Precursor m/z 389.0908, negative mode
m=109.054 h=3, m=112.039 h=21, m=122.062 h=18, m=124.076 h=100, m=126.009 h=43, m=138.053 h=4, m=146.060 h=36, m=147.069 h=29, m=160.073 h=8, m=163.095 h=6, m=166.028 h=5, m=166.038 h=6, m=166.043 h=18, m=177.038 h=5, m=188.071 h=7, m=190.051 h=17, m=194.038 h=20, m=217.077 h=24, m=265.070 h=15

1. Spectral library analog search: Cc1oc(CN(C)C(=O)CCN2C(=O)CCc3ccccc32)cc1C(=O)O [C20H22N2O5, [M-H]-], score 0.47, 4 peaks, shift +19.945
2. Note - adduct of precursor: [M-H]-
3. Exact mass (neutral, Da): 390.0982
4. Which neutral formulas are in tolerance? C19H19ClN2O5 (-0.4 ppm), C19H22Cl2F2O2 (+4.1 ppm), C14H20Cl2F4N4 (-5.2 ppm), C16H16FN6O3P (-6.3 ppm), C14H23N4O3PS2 (+8.1 ppm); 176 CHNOPSFCl formulas within 10 ppm
5. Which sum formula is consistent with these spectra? C19H19ClN2O5
6. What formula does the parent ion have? C19H18ClN2O5-
7. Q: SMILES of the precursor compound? Cc1oc(CN(C)C(=O)C2CCN(c3ccc(Cl)cc3)C2=O)cc1C(=O)O
8. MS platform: Bruker timsTOF Pro 2
9. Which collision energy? 60 eV
10. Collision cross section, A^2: 204.6
